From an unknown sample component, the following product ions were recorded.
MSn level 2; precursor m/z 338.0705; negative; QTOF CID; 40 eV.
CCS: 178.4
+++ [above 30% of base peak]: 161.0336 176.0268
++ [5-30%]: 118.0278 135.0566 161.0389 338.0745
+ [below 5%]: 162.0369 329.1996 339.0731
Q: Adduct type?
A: [M-H]-
Q: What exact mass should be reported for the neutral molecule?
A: 339.0775
Q: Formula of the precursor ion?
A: C18H13ClN3O2-
Q: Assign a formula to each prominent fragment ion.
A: 176.0268 C10H7ClN-; 135.0566 C7H7N2O-
Q: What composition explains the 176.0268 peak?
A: C10H7ClN-
Q: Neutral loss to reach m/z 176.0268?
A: C8H6N2O2
Q: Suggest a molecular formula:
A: C18H14ClN3O2
Q: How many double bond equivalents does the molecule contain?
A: 13
Q: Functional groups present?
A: amide; benzene ring; pyridine; aryl chloride
Q: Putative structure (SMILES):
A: Cc1ccc2cc(Cl)cc(C(=O)Nc3cccc(C(N)=O)c3)c2n1
